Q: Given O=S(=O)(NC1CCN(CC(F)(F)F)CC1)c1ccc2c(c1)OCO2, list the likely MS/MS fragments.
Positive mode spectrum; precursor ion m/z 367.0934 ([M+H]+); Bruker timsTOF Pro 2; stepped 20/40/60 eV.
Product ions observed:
110.022 7 / 112.038 5 / 121.030 3
138.053 8 / 166.085 100 / 367.094 29
CCS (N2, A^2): 174.3
